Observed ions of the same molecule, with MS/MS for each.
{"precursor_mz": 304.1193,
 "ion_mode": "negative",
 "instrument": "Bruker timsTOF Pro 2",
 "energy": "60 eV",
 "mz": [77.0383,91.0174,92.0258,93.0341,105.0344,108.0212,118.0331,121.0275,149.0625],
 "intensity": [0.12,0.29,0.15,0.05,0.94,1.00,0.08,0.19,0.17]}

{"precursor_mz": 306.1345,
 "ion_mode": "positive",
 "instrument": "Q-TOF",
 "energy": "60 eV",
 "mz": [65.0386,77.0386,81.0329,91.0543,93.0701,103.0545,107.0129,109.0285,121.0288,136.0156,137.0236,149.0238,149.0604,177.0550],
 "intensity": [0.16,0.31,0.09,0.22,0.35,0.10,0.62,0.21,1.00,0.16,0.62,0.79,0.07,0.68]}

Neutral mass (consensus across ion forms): 305.1266 from 304.1193 as [M-H]-; 305.1272 from 306.1345 as [M+H]+
Chemical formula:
C16H19NO5
Note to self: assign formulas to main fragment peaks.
from the [M-H]- precursor, 149.0625 C9H9O2-, 121.0275 C7H5O2-, 108.0212 C6H4O2-, 105.0344 C7H5O-, 91.0174 C6H3O-
Connectivity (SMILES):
O=C(O)C1CCCN(C(=O)c2ccc3c(c2)OCCCO3)C1
Identified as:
1-(3,4-dihydro-2H-1,5-benzodioxepine-7-carbonyl)piperidine-3-carboxylic acid
